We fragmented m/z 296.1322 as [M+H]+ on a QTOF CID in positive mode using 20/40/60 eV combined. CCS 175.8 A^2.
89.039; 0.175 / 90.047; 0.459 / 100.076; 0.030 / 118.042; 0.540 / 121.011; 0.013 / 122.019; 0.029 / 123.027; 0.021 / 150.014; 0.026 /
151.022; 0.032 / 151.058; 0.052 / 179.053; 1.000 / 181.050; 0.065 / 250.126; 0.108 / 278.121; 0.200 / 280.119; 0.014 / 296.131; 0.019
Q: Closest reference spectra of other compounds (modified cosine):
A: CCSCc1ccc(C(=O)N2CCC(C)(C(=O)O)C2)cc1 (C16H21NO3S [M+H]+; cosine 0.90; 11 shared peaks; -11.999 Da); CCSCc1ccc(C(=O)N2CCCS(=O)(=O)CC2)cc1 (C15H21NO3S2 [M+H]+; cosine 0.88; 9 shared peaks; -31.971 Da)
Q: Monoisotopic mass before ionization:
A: 295.1242
Q: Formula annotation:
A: C15H21NO3S
Q: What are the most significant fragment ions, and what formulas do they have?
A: 278.121 C15H20NO2S+, 250.126 C14H20NOS+, 179.053 C10H11OS+, 151.058 C9H11S+, 151.022 C8H7OS+, 118.042 C8H6O+, 90.047 C7H6+, 89.039 C7H5+
Q: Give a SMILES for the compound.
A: CCSCc1ccc(C(=O)NCC(C)(C)C(=O)O)cc1
